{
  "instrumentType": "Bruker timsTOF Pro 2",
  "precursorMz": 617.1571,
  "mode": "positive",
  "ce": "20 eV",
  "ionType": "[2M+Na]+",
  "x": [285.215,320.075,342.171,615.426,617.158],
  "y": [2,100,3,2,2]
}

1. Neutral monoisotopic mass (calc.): 297.0846
2. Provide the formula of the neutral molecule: C11H17F2NO4S
